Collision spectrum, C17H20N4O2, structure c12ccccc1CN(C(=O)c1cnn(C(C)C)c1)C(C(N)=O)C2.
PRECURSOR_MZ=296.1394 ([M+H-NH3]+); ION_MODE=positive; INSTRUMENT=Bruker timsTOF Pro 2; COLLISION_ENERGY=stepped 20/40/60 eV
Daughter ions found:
strong (>30%): 95.024 [C4H3N2O+] 137.071 [C7H9N2O+]
medium (5-30%): 268.146 [C16H18N3O+]
CCS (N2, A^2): 171.0
